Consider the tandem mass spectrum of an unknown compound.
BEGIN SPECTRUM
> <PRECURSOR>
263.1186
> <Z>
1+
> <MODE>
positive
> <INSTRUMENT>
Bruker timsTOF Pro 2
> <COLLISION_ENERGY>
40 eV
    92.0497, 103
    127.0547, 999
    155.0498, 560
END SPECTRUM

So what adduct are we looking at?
[M+H]+
Neutral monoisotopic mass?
262.1106
Precursor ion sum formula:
C17H15N2O+
Write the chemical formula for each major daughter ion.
155.0498 C11H7O+, 127.0547 C10H7+, 92.0497 C6H6N+
Which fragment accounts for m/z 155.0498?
C11H7O+
Proposed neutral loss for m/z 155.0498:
C6H8N2
Formula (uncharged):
C17H14N2O
Sum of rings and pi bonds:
12
Key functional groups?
amide, benzene ring, pyridine
Name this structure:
N-(3-methylpyridin-2-yl)naphthalene-2-carboxamide
Q: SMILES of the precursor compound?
Cc1cccnc1NC(=O)c1ccc2ccccc2c1
